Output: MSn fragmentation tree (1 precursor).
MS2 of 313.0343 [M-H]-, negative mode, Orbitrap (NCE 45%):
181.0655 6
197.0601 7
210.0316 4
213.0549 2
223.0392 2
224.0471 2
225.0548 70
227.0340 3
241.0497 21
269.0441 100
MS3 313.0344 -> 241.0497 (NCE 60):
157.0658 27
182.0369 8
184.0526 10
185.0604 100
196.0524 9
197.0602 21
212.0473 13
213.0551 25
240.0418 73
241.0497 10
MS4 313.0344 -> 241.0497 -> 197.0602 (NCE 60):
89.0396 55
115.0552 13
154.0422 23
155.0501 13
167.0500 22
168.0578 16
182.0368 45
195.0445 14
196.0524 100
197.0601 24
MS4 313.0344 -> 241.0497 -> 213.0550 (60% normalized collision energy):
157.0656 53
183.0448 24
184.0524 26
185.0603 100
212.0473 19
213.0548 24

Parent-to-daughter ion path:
C16H9O7- -(C2O3)-> C14H9O4- -(CO2)-> C13H9O2-
C16H9O7- -(C2O3)-> C14H9O4- -(CO)-> C13H9O3-
Formula: C16H10O7
Class: Anthracenes / Anthracenecarboxylic acids and derivatives
Smiles: Cc1cc2c(c(O)c1C(=O)O)C(=O)c1c(O)cc(O)cc1C2=O
Name: Endocrocin
